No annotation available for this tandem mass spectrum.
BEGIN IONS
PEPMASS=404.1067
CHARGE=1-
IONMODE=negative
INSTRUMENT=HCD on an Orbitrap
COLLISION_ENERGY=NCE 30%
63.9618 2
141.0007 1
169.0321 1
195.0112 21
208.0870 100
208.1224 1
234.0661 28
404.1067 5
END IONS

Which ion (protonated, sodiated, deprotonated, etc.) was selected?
[M-H]-
What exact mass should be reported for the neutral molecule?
405.1147
What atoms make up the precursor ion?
C22H18N3O3S-
Product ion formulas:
234.0661 C14H8N3O-
Which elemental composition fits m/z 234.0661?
C14H8N3O-
The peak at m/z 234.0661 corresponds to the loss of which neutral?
C8H10O2S
Which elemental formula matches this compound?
C22H19N3O3S
What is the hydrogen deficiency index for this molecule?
15
Functional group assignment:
amide, sulfone, benzene ring, imidazole
Which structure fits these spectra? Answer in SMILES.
c1(C(=O)Nc2ccccc2-c2nc3ccccc3[nH]2)ccccc1S(=O)(=O)CC
